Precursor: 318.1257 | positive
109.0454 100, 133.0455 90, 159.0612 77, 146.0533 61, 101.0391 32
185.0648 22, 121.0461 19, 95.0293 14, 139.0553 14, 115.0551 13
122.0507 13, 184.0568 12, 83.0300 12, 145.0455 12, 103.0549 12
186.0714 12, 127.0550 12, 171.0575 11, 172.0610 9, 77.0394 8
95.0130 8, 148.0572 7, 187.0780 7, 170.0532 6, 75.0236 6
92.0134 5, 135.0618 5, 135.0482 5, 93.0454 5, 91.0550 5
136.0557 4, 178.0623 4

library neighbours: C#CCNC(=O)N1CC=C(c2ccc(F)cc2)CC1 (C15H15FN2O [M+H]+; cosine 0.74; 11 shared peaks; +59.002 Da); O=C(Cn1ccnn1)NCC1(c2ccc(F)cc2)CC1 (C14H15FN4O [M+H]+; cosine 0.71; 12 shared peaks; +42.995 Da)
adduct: [M+H]+
neutral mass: 317.1176
candidate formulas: C16H16FN3O3 (+2.7 ppm), C12H15N9S (+4.1 ppm), C11H17ClFN7O (+5.4 ppm); 51 CHNOPSFCl formulas within 10 ppm
formula: C16H16FN3O3
fragments: 146.0533 C10H7F+, 133.0455 C9H6F+, 109.0454 C7H6F+
groups: ester; methoxy; benzene ring; morpholine; aryl fluoride
smiles: COC(=O)c1ccc(N2CCOC(c3ccc(F)cc3)C2)nn1
name: methyl 6-[2-(4-fluorophenyl)morpholin-4-yl]pyridazine-3-carboxylate
instrument: Bruker timsTOF Pro 2
collision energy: 60 eV
ccs: 175.8
